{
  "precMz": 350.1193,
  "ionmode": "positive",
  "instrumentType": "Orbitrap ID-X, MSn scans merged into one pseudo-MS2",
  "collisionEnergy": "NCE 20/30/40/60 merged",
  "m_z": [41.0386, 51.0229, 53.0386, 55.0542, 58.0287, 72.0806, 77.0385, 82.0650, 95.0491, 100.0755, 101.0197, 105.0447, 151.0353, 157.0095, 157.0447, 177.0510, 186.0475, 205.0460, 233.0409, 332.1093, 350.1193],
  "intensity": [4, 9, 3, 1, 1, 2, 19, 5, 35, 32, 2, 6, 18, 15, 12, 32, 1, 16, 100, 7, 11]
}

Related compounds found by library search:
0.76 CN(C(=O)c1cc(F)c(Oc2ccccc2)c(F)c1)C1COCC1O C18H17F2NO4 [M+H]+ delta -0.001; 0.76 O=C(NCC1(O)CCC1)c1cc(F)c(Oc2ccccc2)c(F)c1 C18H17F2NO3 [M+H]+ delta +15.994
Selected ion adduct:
[M+H]+
Neutral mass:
349.1126
Which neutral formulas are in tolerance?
C14H16FN7OS (-0.2 ppm), C18H17F2NO4 (-1.5 ppm), C12H26F2NO2PS2 (+2.7 ppm), C13H23N3O4S2 (-2.8 ppm), C13H15N7O5 (-4.1 ppm); 45 CHNOPSFCl formulas within 5 ppm
Assigned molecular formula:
C18H17F2NO4
Formula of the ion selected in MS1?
C18H18F2NO4+
What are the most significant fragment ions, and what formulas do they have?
233.0409 C13H7F2O2+; 205.0460 C12H7F2O+; 177.0510 C11H7F2+; 157.0447 C11H6F+; 157.0095 C7H3F2O2+; 100.0755 C5H10NO+; 95.0491 C6H7O+; 77.0385 C6H5+
Diagnostic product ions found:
77.0385 = phenyl
Structure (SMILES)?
C1(O)CC(CO)N(C(=O)c2cc(F)c(Oc3ccccc3)c(F)c2)C1
